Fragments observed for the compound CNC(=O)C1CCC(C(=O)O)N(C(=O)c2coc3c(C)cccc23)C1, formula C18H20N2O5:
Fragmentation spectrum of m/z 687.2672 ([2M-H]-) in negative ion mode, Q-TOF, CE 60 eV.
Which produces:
112.0762: 20 <C6H10NO->
131.0501: 33 <C9H7O->
147.0452: 6 <C9H7O2->
188.0710: 6 <C11H10NO2->
242.1200: 100 <C15H16NO2->
299.1415: 68 <C17H19N2O3->
315.1360: 24 <C17H19N2O4->
343.1312: 33 <C18H19N2O5->
